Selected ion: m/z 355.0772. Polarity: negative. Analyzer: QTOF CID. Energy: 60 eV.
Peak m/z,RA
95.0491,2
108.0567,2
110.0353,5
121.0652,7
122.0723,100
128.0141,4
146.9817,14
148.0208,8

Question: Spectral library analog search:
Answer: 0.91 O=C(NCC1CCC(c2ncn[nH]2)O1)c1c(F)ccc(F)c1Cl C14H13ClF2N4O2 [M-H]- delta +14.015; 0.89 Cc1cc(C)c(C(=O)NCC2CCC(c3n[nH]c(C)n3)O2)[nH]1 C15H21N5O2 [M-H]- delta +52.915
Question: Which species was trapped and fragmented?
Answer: [M-H]-
Question: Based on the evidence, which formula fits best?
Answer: C15H15ClF2N4O2
Question: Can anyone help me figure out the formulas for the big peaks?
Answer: 148.0208 C8H3FNO-; 146.9817 C6H2ClF2-; 122.0723 C6H8N3-
Question: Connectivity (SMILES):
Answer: n1c(C)n[nH]c1C1CCC(CNC(=O)c2ccc(F)c(Cl)c2F)O1
